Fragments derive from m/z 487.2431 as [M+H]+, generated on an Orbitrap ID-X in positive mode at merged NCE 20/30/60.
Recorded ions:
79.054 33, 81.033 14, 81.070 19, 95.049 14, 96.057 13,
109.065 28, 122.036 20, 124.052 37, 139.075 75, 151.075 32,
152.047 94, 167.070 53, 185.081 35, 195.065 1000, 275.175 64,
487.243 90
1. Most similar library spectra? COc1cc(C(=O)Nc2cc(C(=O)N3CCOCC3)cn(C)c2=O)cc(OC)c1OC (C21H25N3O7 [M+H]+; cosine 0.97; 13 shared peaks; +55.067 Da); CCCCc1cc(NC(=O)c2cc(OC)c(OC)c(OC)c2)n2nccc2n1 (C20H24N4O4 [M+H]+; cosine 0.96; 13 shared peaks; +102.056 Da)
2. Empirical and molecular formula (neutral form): C26H34N2O7
3. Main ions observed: 195.065 C10H11O4+; 152.047 C8H8O3+; 139.075 C8H11O2+
4. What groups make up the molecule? amide; methoxy; benzene ring; piperidine
5. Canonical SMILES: COc1cc(CNC(=O)C2(C)CCN(C(=O)c3cc(OC)c(OC)c(OC)c3)CC2)cc(OC)c1
6. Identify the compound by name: N-[(3,5-DIMETHOXYPHENYL)METHYL]-4-METHYL-1-(3,4,5-TRIMETHOXYBENZOYL)PIPERIDINE-4-CARBOXAMIDE
